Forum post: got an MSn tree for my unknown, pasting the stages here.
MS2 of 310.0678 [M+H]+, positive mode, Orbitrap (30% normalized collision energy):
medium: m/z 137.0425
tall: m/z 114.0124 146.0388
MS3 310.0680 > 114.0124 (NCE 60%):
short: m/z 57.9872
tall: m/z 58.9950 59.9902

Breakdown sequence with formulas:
C13H16N3O2S2+ -(C10H12O2S)-> C3H4N3S+
{"formula": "C13H15N3O2S2", "smiles": "COCc1nnc(NC(=O)CSc2ccc(C)cc2)s1"}
